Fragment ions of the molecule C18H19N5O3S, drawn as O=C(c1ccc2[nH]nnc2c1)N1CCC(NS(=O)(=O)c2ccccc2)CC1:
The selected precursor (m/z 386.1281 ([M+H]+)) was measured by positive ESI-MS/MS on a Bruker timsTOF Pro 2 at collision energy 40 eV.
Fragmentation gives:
TALL, > 30 %: m/z 146.035 [C7H4N3O+], 118.029
MEDIUM, 5–30 %: m/z 90.034 [C6H4N+]
SHORT, ≤ 5 %: m/z 84.081 [C5H10N+]
